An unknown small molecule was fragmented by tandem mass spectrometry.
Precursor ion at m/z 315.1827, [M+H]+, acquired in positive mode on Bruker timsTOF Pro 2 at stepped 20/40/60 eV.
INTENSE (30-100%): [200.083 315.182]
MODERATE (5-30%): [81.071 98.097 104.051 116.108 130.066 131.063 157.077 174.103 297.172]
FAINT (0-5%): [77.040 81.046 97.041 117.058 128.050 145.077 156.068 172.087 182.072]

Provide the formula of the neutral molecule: C17H22N4O2
Give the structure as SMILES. c1(NC(=O)NC2CCCCC2O)cn(-c2ccccc2)nc1C
Q: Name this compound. 1-[(1R,2R)-2-hydroxycyclohexyl]-3-(3-methyl-1-phenyl-1H-pyrazol-4-yl)urea
